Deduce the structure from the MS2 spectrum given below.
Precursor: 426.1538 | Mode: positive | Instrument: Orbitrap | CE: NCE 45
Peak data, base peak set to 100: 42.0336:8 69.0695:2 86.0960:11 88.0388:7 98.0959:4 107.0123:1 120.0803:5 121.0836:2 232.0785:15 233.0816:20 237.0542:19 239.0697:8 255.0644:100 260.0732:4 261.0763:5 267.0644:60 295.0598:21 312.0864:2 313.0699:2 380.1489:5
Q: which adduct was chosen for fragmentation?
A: [M+H]+
Q: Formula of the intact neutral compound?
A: C23H23NO7
Q: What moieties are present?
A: carboxylic acid; amide; phenol; benzene ring
Q: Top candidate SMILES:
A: CC(C)CC(NC(=O)COc1cc(O)c2c(=O)cc(-c3ccccc3)oc2c1)C(=O)O
